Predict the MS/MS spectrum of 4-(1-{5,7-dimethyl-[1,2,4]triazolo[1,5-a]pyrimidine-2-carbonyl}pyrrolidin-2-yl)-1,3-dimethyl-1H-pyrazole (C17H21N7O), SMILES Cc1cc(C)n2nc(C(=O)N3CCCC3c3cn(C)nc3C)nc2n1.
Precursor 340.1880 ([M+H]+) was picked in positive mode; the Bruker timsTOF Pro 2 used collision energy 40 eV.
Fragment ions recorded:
93.057 35
107.061 52
108.081 45
109.077 37
134.084 25
147.092 43
149.108 273
175.062 999
244.119 76
CCS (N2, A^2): 178.2
